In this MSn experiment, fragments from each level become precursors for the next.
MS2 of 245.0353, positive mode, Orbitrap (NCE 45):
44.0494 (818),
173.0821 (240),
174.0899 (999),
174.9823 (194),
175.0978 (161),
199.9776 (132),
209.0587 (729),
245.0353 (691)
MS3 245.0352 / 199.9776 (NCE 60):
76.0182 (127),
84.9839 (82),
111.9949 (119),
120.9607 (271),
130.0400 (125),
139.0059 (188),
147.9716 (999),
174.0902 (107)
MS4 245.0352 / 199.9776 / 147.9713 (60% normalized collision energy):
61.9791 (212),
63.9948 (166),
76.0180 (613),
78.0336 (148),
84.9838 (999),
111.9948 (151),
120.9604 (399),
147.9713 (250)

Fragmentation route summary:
C9H11Cl2N4+, minus C2H7N gives C7H4Cl2N3+, minus C2N2 gives C5H4Cl2N+
ADDUCT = [M+H]+
FORMULA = C9H10Cl2N4
SMILES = Nc1cc(Cl)c(NC2=NCCN2)c(Cl)c1
NAME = apraclonidine
